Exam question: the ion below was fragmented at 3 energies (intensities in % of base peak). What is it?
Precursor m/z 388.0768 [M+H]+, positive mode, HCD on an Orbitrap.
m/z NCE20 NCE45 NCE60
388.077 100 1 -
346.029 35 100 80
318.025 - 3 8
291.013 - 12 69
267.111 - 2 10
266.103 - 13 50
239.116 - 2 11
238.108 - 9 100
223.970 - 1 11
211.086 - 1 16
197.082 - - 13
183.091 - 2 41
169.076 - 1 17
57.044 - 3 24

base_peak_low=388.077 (C17H19BrN5O+); base_peak_high=238.108 (C13H12N5+)
Fragments: 346.029 C14H13BrN5O+, 267.111 C14H13N5O+, 266.103 C14H12N5O+, 238.108 C13H12N5+, 197.082 C11H9N4+, 169.076 C11H9N2+
Formula: C17H18BrN5O
Smiles: Cc1nc(-c2cn3c(n2)-c2ccc(Br)cc2OCC3)n(C(C)C)n1
